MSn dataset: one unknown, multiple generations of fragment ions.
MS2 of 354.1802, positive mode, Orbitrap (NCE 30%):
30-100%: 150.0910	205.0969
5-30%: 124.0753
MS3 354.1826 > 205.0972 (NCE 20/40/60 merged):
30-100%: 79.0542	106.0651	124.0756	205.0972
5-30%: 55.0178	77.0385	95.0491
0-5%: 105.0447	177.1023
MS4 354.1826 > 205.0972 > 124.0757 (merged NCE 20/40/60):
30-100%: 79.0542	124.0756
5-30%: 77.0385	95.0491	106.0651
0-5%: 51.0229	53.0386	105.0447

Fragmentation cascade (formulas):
C20H24N3O3+ -(C9H11NO)-> C11H13N2O2+
State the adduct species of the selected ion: [M+H]+. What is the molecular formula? C20H23N3O3. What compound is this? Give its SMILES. COc1ccc(C)cc1N1CC(C(=O)NCc2cccc(C)n2)CC1=O.
